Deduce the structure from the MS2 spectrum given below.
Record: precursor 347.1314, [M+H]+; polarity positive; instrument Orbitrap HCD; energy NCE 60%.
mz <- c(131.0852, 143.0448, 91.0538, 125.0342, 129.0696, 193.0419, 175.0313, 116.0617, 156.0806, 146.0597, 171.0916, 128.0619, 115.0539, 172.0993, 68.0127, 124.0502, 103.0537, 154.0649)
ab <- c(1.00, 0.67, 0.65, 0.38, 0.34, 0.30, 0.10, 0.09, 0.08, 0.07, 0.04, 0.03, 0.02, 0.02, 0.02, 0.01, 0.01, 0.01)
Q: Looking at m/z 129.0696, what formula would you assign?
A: C10H9+
Q: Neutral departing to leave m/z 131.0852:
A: C7H6F2N4O2
Q: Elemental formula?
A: C17H16F2N4O2
Q: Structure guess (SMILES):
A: Cn1nc(-c2nc(C3CCCc4ccccc43)no2)cc1OC(F)F
